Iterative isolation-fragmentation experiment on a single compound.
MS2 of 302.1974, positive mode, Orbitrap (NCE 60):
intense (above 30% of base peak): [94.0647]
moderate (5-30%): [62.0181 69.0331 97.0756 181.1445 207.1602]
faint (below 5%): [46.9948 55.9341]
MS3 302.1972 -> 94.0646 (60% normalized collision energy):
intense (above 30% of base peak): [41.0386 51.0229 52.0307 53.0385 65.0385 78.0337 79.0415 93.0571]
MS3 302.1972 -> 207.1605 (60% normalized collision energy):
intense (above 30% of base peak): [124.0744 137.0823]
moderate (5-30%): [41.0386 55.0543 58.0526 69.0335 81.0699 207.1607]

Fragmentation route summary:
C16H24N5O+ -(C10H16N4O)-> C6H8N+
C16H24N5O+ -(C5H5NO)-> C11H19N4+
Ion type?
[M+H]+
Deduce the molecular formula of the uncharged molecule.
C16H23N5O
Structure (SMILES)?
CC(C(=O)Nc1n[nH]c(CCC2CCCC2)n1)n1cccc1
